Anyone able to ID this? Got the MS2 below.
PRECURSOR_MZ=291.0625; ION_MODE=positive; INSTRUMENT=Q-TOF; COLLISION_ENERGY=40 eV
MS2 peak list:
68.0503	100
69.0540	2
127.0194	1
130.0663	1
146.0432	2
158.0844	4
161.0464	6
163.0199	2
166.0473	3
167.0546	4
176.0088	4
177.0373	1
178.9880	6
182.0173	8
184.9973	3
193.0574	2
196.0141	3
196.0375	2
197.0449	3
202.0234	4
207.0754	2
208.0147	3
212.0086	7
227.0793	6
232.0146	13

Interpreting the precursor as [M+H]+ gives M = 291.0625 - 1.0073, i.e. 290.0552 Da.
Taking C11H10ClF3N4 from the 63 candidates at 10 ppm (+2.1 ppm error, RDBE 7).
Assigned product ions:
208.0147 C8H6ClF3N+, loss of C3H5N3
178.9880 C7H3ClF3+, loss of C4H8N4
176.0088 C7H5ClF2N+, loss of C4H6FN3
161.0464 C7H6F3N+, loss of C4H5ClN3
Substructures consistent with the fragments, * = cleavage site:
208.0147 *CNc1ccc(Cl)c(C(F)(F)F)c1
178.9880 *c1ccc(Cl)c(C(F)(F)F)c1
161.0464 *Nc1ccc(*)c(C(F)(F)F)c1
Verdict: Cn1cc(CNc2ccc(Cl)c(C(F)(F)F)c2)nn1 (formula C11H10ClF3N4).
